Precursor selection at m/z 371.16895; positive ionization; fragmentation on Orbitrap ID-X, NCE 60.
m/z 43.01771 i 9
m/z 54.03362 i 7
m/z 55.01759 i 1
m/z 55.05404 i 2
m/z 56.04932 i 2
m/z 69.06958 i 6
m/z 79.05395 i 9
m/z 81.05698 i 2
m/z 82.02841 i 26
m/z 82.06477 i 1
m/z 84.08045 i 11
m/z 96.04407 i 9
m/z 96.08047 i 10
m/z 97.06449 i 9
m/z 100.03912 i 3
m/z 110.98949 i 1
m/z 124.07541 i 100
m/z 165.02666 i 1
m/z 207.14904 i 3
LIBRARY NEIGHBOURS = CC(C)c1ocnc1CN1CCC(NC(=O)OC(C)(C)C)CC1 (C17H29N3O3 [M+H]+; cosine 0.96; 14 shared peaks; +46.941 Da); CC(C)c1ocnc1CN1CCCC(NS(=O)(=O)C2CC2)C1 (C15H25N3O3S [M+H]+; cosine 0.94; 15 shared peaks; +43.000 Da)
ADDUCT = [M+H]+
FORMULA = C17H21F3N4O2
DIAGNOSTIC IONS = 84.08045 = tetrahydropyridinium (piperidine type)
SMILES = CC(C)c1ocnc1CN1CCC(Oc2nccc(C(F)(F)F)n2)CC1
